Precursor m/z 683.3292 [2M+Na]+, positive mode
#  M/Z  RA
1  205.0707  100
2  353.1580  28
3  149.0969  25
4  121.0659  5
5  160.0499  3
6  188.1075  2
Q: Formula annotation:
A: C17H22N4O3
Q: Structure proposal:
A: COc1ccccc1C(C)(C)NC(=O)C(=O)Nc1cc(C)n(C)n1
Q: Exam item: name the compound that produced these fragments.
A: N-(1,5-dimethyl-1H-pyrazol-3-yl)-N'-[2-(2-methoxyphenyl)propan-2-yl]ethanediamide
Q: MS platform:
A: Bruker timsTOF Pro 2
Q: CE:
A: 60 eV
Q: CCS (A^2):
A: 263.1
